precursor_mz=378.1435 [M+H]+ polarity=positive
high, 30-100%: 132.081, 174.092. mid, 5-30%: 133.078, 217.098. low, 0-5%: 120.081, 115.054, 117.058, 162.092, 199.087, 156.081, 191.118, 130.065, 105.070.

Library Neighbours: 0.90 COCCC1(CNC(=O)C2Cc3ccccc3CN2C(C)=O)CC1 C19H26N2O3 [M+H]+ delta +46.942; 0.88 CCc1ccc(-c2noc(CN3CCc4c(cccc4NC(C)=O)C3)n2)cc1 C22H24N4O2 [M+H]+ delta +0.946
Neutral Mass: 377.1351
Formula: C19H18F3N3O2
Fragments: 217.098 C12H13N2O2+, 174.092 C11H12NO+, 132.081 C9H10N+
Smiles: CC(=O)Nc1cccc2c1CCN(C(=O)Nc1ccc(C(F)(F)F)cc1)C2
Name: 5-acetamido-N-[4-(trifluoromethyl)phenyl]-1,2,3,4-tetrahydroisoquinoline-2-carboxamide
Instrument: Bruker timsTOF Pro 2
Collision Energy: 40 eV
Ccs: 187.0
